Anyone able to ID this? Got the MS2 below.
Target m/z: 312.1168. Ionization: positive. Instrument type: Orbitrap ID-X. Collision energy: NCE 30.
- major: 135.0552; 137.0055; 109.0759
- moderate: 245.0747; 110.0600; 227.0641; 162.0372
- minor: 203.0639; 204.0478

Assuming [M+H]+, subtracting the adduct gives 312.1168 - 1.0073 = 311.1095 Da for the neutral.
Accurate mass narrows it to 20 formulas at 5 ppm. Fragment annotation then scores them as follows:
C17H17N3OS +0.9 ppm, 100%
C14H18FN3O2S -2.7 ppm, 97%
C14H15F2N3O3 +4.4 ppm, 56%
Top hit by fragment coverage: C17H17N3OS [+0.9 ppm, RDBE 11]
Fragment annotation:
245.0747 C13H13N2OS+, loss of C4H5N
227.0641 C13H11N2S+, loss of C4H7NO
203.0639 C11H11N2S+, loss of C6H7NO
162.0372 C9H8NS+, loss of C8H10N2O
137.0055 C7H5OS+, loss of C10H13N3
135.0552 C7H7N2O+, loss of C10H11NS
109.0759 C6H9N2+, loss of C11H9NOS
Explained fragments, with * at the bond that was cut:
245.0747 *C(CC(=O)NCc1ccccn1)c1ccsc1
162.0372 *C(c1ccsc1)n1cccc1
137.0055 *C(=O)CC(*)c1ccsc1
135.0552 *C(=O)NCc1ccccn1
The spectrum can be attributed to EiM08-39258, C17H17N3OS, c1cccc(CNC(=O)CC(c2ccsc2)n2cccc2)n1.
